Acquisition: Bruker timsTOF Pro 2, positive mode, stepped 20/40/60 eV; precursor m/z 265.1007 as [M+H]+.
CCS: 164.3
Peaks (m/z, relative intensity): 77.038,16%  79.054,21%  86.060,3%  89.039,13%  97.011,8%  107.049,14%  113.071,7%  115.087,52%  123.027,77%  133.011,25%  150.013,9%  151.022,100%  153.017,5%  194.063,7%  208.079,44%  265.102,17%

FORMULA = C13H16N2O2S
GROUPS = amide; lactam; piperazine; thiophene
SMILES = CN1CCN(C(=O)C2CC2c2ccsc2)CC1=O
NAME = rac-1-methyl-4-[(1R,2R)-2-(thiophen-3-yl)cyclopropanecarbonyl]piperazin-2-one
